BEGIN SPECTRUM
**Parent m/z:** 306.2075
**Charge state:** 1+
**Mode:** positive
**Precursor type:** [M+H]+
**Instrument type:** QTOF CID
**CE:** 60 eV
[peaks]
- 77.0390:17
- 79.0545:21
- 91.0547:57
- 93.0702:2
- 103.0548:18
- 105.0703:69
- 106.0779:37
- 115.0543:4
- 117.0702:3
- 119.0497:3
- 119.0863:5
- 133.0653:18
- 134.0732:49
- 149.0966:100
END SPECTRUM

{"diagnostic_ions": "91.0547 = benzyl/tropylium; 77.0390 = phenyl", "formula": "C18H27NO3", "groups": "amide; methoxy; benzene ring", "smiles": "COc1c(C)cc(CN(C)C(=O)CCC2CCCO2)cc1C"}
